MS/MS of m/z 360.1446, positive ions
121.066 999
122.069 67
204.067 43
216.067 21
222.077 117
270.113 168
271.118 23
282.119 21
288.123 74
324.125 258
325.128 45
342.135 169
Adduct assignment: [M+H]+. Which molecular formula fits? C19H21NO6. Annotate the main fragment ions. 342.135 C19H20NO5+, 324.125 C19H18NO4+, 288.123 C16H18NO4+, 270.113 C16H16NO3+, 222.077 C11H12NO4+, 204.067 C11H10NO3+, 121.066 C8H9O+. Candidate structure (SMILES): COc1cccc(COC(C)C(=O)Nc2ccc(OC)cc2C(=O)O)c1. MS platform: Bruker timsTOF Pro 2. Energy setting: 20 eV. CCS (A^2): 181.9.
